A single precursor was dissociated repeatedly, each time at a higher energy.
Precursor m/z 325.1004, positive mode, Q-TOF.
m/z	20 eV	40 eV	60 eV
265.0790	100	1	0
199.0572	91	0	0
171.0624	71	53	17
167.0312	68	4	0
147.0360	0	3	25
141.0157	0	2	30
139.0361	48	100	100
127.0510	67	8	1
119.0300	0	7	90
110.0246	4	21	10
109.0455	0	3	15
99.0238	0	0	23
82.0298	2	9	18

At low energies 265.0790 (C13H11F2N2O2+) dominates the spectrum; 139.0361 (C8H5F2+) does so at high energies.
Q: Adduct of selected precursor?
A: [M+H]+
Q: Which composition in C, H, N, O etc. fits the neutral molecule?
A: C15H14F2N2O4
Q: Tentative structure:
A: c1(F)ccc(F)cc1C(C)(NC(=O)c1cc(C)no1)C(=O)OC
